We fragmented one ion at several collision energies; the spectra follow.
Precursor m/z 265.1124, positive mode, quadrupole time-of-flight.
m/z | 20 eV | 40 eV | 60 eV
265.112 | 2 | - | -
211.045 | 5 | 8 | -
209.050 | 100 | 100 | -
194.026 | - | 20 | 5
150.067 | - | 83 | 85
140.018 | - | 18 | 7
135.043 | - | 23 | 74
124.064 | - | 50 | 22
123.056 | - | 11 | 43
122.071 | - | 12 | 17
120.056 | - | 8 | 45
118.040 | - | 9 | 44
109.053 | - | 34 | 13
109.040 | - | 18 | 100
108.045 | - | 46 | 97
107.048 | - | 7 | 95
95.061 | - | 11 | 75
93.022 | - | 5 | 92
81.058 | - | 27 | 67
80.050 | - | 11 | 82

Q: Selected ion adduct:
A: [M+H]+
Q: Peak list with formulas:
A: 209.050 C8H9N4OS+; 194.026 C7H6N4OS+; 108.045 C6H6NO+; 81.058 C5H7N+; 80.050 C5H6N+
Q: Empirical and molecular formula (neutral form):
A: C12H16N4OS
Q: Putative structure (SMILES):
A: CCC(C)Sc1nncn1-c1ccc(OC)nc1
